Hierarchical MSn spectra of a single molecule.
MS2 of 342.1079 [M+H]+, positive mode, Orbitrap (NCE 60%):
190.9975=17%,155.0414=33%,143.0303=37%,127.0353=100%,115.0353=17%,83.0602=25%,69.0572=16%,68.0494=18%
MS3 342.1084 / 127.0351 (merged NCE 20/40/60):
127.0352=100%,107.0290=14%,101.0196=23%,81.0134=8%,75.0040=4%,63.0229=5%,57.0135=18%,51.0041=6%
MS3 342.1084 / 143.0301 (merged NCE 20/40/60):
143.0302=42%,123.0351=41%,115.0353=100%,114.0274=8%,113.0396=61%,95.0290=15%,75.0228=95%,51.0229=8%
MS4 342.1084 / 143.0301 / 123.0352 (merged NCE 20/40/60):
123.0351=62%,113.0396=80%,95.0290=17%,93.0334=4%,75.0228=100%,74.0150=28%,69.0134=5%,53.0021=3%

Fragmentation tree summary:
C15H18F2N3O2S+, minus C8H13N3O2S gives C7H5F2+
Formula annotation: C15H17F2N3O2S. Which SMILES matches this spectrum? C1CC(n2cc(C)cn2)CN1S(=O)(=O)c1cc(F)c(C)cc1F.
